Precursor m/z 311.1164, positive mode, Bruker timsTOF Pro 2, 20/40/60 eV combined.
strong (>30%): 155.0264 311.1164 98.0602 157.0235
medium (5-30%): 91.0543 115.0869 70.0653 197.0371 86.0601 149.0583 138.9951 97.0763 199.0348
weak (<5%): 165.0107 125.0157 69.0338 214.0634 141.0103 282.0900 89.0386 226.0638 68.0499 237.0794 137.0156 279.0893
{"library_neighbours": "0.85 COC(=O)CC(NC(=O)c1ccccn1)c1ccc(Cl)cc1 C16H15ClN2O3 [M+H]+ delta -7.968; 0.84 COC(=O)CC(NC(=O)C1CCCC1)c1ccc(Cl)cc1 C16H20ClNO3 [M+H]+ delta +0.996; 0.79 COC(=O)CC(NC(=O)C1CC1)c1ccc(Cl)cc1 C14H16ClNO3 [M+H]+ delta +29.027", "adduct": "[M+H]+", "neutral_mass": "310.1084", "formula": "C15H19ClN2O3", "fragments": "155.0264 C8H8ClO+; 98.0602 C5H8NO+; 91.0543 C7H7+", "groups": "ester, amide, methoxy, secondary amine, benzene ring, pyrrolidine, aryl chloride", "smiles": "c1cc(Cl)ccc1C(CC(=O)OC)NC(=O)C1CCNC1"}
